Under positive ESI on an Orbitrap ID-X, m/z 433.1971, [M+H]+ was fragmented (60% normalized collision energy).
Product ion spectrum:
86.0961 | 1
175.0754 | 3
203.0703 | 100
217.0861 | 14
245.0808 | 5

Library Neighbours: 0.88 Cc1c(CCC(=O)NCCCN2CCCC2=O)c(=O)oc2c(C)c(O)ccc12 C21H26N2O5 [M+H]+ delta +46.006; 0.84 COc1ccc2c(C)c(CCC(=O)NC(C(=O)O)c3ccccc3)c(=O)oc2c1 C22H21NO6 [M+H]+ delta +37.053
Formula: C22H28N2O7
Fragments: 245.0808 C14H13O4+, 217.0861 C13H13O3+, 203.0703 C12H11O3+, 175.0754 C11H11O2+
Class: Organic acids and derivatives > Carboxylic acids and derivatives
Name: EiM07-28458
Smiles: Cc1c(CCC(=O)NCC(=O)NC(CC(C)C)C(=O)O)c(=O)oc2c(C)c(O)ccc12
